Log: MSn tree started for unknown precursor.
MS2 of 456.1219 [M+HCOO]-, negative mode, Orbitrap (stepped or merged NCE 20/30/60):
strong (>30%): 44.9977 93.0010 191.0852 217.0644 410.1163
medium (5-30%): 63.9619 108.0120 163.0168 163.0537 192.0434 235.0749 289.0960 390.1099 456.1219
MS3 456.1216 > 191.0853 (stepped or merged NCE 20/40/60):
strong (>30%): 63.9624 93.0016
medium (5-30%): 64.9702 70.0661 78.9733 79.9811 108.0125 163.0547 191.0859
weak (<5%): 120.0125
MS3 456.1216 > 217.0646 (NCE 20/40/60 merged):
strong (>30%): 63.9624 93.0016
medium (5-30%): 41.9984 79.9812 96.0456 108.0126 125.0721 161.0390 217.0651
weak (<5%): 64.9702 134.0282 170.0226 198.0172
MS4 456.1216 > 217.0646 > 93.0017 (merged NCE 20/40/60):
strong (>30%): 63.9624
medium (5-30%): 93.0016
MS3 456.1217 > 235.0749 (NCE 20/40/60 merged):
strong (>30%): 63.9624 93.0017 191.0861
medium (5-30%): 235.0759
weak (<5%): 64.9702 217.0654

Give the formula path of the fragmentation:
C17H22F4N3O5S- -(C10H7F4NO3)-> C7H15N2O2S-
formula: C16H21F4N3O3S
smiles: CCS(=O)(=O)N1CCC(NC(=O)NCc2ccc(F)cc2C(F)(F)F)CC1
